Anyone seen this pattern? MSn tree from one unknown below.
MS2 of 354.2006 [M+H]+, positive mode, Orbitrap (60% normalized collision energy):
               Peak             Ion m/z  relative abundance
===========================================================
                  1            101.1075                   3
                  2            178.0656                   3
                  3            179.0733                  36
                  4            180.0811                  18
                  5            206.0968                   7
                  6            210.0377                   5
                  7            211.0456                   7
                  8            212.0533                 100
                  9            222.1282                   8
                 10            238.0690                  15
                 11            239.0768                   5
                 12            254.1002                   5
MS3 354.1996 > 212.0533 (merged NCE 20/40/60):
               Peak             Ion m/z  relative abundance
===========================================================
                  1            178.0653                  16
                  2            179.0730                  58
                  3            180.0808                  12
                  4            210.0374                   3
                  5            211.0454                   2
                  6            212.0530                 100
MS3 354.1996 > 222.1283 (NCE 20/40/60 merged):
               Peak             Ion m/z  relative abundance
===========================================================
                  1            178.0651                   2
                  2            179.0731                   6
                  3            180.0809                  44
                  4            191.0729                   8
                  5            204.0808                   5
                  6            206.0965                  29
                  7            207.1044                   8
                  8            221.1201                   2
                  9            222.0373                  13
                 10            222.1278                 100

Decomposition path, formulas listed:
C21H28N3S+ -(C8H18N2)-> C13H10NS+
C21H28N3S+ -(C5H12N2S)-> C16H16N+
1. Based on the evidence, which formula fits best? C21H27N3S
2. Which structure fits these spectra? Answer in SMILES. CC(C)c1ccc2c(c1)C(N1CCN(C)CC1)Cc1cccnc1S2
3. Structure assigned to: 8-isopropyl-6-(4-methyl-1-piperazinyl)-5,6-dihydro[1]benzothiepino[2,3-b]pyridine
